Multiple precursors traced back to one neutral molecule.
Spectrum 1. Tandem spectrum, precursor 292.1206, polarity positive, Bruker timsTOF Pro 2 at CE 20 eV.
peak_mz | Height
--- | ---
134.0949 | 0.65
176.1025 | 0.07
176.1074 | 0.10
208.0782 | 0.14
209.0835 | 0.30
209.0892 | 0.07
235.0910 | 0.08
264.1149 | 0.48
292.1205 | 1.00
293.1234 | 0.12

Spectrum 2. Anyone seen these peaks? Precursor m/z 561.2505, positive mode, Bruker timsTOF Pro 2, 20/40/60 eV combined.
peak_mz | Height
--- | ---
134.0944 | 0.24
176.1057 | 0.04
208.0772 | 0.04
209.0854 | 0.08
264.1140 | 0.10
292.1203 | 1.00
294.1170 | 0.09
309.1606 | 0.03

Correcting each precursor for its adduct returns 269.1314 from 292.1206 as [M+Na]+, 269.1306 from 561.2505 as [2M+Na]+.
{"formula": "C11H19N5OS", "fragments": "from the [2M+Na]+ precursor, 292.1203 C11H19N5NaOS+; 208.0772 C9H15NNaOS+; 176.1057 C9H15NNaO+; 134.0944 C7H13NNa+", "smiles": "CN(C(=O)CSc1nnnn1C)C1CCCCC1"}
